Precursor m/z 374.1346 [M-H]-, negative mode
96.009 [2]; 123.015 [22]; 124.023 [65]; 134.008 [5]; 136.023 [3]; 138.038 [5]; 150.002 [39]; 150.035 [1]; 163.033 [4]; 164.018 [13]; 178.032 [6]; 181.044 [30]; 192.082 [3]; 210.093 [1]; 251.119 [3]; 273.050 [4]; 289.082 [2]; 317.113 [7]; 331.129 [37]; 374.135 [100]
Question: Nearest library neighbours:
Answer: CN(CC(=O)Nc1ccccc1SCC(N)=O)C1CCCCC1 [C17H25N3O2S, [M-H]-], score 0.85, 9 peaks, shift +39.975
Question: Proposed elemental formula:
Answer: C19H22FN3O2S
Question: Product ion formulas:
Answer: 331.129 C18H20FN2OS-; 181.044 C8H9N2OS-; 150.002 C7H4NOS-; 124.023 C6H6NS-; 123.015 C6H5NS-
Question: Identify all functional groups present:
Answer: amide, aniline nitrogen, thioether, benzene ring, aryl fluoride
Question: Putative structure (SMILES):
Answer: CC(C)N(CC(=O)Nc1ccccc1SCC(N)=O)c1ccc(F)cc1
Question: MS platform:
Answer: Bruker timsTOF Pro 2
Question: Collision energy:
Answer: 20/40/60 eV combined
Question: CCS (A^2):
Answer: 189.0
